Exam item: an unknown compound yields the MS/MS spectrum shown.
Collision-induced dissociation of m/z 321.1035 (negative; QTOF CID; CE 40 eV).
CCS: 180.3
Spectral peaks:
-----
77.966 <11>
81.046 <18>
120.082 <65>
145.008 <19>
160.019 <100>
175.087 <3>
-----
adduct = [M-H]-
formula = C14H18N4O3S
smiles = c1(CC)ccc(NC(=O)CNS(=O)(=O)c2cn(C)cn2)cc1
